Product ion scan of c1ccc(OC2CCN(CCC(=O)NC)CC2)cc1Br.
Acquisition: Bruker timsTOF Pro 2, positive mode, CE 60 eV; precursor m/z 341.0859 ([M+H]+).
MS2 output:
82.0653 277 [C5H8N+], 96.0809 525 [C6H10N+], 97.0886 245 [C6H11N+], 104.0623 356 [C8H8+], 107.0491 225 [C7H7O+], 117.0704 113 [C9H9+], 131.0496 1000 [C9H7O+], 145.0653 382 [C10H9O+], 146.0729 740 [C10H10O+], 154.9494 306 [C6H4Br+], 184.9601 133 [C7H6BrO+]
Ion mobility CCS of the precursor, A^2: 178.3
